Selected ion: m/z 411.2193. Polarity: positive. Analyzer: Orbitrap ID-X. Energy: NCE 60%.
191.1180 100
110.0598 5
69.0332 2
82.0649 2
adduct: [M+H]+
candidate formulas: C23H27FN4O2 (+0.5 ppm), C18H28ClFN8 (+2.6 ppm), C15H26N10O4 (-4.5 ppm); 44 CHNOPSFCl formulas within 5 ppm
formula: C23H27FN4O2
smiles: Cc1nc2n(c(=O)c1CCN1CCC(c3noc4cc(F)ccc34)CC1)CCCC2
name: risperidone
